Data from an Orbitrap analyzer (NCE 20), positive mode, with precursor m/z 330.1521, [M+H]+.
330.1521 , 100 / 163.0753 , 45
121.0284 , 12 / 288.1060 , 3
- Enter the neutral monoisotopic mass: 329.1449
- Candidate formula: C19H23NO2S
- What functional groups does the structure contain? amide; benzene ring; piperidine; thiophene
- Annotation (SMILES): c1cc(C2CCN(C(=O)c3ccc(OC(C)C)cc3)CC2)cs1
